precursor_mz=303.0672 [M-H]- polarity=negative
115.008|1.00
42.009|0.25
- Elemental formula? C12H12N6O2S
- Assign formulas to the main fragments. 115.008 C2H3N4S-
- SMILES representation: Cn1nnnc1SCCn1c(=O)[nH]c2ccccc2c1=O
- Instrument: Orbitrap ID-X
- Which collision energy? merged NCE 15/20/60
